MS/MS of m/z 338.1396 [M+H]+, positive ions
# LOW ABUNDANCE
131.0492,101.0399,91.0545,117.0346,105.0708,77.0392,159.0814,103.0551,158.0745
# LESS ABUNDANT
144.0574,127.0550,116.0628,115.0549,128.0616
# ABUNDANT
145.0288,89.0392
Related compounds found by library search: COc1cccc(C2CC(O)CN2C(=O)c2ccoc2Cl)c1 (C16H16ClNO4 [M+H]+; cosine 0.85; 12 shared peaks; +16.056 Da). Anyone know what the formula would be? C20H19NO4. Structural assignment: COc1cccc(C2CC(O)CN2C(=O)c2cc3ccccc3o2)c1. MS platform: Bruker timsTOF Pro 2. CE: 60 eV. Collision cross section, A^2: 181.9.
